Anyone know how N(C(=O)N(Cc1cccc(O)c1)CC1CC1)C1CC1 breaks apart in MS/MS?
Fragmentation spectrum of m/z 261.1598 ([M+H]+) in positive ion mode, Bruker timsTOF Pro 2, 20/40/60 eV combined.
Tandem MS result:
77.0387 / 0.15 C6H5+
79.0547 / 0.05 C6H7+
107.0495 / 1.00 C7H7O+
161.0962 / 0.04 C11H13O+
162.0553 / 0.04 C9H8NO2+
178.1237 / 0.05 C11H16NO+
204.1043 / 0.02 C12H14NO2+
261.1605 / 0.18 C15H21N2O2+
